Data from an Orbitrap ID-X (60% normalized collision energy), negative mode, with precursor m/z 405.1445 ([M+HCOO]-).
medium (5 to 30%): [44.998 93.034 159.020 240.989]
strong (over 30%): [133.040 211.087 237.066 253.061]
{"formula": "C22H20N2O3", "smiles": "CCOc1ccccc1C(=O)Nc1cccc(NC(=O)c2ccccc2)c1"}
